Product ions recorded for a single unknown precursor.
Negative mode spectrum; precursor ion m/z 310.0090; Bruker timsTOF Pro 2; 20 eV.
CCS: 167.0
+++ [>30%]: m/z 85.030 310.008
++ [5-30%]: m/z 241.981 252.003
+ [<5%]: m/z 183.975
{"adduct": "[M-H]-", "formula": "C13H14BrNO3", "smiles": "N(C(=O)COC(=O)C1CC1)c1ccc(Br)c(C)c1"}
